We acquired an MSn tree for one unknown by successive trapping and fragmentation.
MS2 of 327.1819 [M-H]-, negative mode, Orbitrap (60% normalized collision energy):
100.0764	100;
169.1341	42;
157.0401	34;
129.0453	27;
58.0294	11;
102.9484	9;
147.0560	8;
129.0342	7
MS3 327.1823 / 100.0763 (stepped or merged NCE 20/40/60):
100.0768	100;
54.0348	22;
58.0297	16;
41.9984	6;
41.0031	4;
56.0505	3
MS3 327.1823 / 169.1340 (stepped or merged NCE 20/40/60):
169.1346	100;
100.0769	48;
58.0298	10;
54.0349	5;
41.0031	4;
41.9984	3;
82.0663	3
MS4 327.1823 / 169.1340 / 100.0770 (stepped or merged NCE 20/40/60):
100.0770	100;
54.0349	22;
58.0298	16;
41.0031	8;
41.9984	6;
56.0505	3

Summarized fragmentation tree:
C18H23N4O2-, minus C13H13N3O gives C5H10NO-
C18H23N4O2-, minus C9H6N2O gives C9H17N2O-, minus C4H7N gives C5H10NO-
Formula: C18H24N4O2
Smiles: CCCNC(=O)C1CCCN(C(=O)Cc2ccc3cn[nH]c3c2)C1
